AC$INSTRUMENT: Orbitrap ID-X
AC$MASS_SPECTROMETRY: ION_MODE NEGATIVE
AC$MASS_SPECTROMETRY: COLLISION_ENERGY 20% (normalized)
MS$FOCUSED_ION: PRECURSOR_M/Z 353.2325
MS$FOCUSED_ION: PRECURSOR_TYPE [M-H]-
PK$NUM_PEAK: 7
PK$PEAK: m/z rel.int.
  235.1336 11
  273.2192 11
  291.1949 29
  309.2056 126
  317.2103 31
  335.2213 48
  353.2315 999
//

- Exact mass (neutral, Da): 354.2406
- What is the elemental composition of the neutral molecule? C20H34O5
- Key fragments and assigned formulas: 335.2213 C20H31O4-, 317.2103 C20H29O3-, 309.2056 C18H29O4-
- Neutral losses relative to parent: H2O (water) to 335.2213, H4O2 (two waters) to 317.2103
- Hydrogen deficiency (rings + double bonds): 4
- Class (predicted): Fatty Acyls / Eicosanoids
- Known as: (Z)-7-[(1R,3R,5S)-3,5-dihydroxy-2-[(E,3S)-3-hydroxyoct-1-enyl]cyclopentyl]hept-5-enoic acid
- Structural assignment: CCCCCC(O)C=CC1C(O)CC(O)C1CC=CCCCC(=O)O
- Reported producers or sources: Larix sibirica, Homo sapiens, Allium sativum, Allium cepa and 1 more
